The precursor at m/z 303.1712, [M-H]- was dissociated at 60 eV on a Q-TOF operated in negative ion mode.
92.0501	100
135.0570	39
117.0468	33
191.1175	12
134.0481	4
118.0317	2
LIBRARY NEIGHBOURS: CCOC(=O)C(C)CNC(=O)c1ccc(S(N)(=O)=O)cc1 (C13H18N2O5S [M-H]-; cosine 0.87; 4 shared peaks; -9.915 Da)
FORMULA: C17H24N2O3
SMILES: CC(C)(C)NC(=O)c1ccc(NC(=O)C2CCOCC2)cc1
